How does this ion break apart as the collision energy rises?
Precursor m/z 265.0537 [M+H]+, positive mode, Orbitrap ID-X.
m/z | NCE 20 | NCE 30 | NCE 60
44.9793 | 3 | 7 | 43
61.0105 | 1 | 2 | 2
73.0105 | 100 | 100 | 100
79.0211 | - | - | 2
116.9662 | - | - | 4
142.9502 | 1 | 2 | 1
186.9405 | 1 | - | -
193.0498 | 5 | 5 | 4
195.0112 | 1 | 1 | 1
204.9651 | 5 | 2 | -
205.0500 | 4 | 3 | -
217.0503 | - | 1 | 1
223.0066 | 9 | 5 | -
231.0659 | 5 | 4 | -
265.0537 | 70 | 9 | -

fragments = 73.0105 C3H5S+; 44.9793 CHS+
formula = C13H12O4S
name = HSP27 inhibitor J2
smiles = c12c(O)cc(OCC3CS3)cc1oc(C)cc2=O
